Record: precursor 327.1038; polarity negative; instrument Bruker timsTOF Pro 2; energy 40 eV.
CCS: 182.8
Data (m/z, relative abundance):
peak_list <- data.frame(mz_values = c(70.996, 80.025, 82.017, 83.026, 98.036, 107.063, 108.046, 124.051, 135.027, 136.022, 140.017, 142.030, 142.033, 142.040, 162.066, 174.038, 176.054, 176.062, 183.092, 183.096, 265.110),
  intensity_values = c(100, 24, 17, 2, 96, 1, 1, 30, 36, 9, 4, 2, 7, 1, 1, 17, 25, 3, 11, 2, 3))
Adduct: [M-H]-
Neutral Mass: 328.1106
Fragments: 176.054 C10H10NS-; 174.038 C10H8NS-
Formula: C15H16N6OS
Smiles: Cc1nc(-c2ccccc2)sc1C(C)NC(=O)Cn1cnnn1
